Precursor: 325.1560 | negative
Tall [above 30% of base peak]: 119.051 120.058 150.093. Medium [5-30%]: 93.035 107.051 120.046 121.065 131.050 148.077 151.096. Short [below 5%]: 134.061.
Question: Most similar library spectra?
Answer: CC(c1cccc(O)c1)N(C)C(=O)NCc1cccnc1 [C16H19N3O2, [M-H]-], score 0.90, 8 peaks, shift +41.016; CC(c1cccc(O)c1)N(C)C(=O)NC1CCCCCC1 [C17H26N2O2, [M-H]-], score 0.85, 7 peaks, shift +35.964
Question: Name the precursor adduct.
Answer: [M-H]-
Question: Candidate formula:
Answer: C19H22N2O3
Question: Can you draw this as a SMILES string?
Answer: Cc1ccc2c(c1)C(NC(=O)N(C)C(C)c1cccc(O)c1)CO2
Question: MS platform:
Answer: Bruker timsTOF Pro 2
Question: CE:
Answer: 40 eV
Question: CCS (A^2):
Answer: 176.9
